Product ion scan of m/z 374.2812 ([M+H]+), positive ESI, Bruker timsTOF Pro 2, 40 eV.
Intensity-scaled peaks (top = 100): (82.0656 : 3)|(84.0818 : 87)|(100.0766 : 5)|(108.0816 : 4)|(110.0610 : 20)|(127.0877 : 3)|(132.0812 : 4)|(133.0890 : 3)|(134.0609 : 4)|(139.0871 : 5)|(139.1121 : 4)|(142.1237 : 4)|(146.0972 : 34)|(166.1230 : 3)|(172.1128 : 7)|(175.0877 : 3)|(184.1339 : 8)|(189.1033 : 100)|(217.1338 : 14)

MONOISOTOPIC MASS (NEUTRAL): 373.2729
Which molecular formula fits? C22H35N3O2
How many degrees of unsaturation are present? 7
Give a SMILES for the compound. CN(c1ccccc1)C1CCN(C(=O)NCC2CCOC2C(C)(C)C)CC1
